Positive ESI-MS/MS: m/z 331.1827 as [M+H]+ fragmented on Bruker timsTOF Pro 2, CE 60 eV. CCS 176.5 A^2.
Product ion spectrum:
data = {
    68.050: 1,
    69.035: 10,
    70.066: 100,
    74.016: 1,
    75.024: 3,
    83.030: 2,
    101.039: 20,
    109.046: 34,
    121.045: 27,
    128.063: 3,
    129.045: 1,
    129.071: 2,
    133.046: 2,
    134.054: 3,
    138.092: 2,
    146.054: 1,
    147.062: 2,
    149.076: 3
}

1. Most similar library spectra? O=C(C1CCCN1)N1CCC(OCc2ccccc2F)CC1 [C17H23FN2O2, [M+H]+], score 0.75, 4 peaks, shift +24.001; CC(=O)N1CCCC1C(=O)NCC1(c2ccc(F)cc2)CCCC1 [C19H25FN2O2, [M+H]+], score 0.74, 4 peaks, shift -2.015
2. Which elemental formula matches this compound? C19H23FN2O2
3. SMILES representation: O=C(NCC1(c2ccc(F)cc2)CC1)C1CCCN1C(=O)C1CC1
